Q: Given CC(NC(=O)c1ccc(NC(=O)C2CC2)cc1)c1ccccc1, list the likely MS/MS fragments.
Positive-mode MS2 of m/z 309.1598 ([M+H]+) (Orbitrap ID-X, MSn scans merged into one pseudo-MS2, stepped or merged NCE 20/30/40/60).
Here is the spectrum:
51.0229	26	C4H3+
65.0385	21
69.0333	24	C4H5O+
94.0649	22	C6H8N+
105.0697	91	C8H9+
120.0442	66	C7H6NO+
188.0706	22	C11H10NO2+
205.0972	100	C11H13N2O2+
